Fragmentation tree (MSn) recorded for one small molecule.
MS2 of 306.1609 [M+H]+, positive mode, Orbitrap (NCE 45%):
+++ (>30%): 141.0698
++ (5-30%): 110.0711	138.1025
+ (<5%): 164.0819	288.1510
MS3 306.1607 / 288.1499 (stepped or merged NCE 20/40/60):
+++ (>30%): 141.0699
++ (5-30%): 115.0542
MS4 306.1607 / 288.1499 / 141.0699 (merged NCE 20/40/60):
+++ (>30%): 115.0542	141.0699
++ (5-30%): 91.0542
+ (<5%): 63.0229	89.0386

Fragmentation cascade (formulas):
C19H20N3O+, minus H2O gives C19H18N3+, minus C8H9N3 gives C11H9+
formula	C19H19N3O
smiles	O=C(Cc1ccc2ccccc2c1)Nc1cc(C2CCC2)[nH]n1
name	CDK5 inhibitor 20-223
